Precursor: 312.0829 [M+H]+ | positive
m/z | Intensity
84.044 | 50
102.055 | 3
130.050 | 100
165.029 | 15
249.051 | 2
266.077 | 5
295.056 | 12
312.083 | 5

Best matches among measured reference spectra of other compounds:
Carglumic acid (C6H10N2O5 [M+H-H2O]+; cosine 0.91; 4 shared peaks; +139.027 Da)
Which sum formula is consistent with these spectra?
C12H13N3O7
Please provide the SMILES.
NC(CCC(=O)Nc1ccc([N+](=O)[O-])c(C(=O)O)c1)C(=O)O
MS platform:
Orbitrap ID-X
Energy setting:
NCE 20%
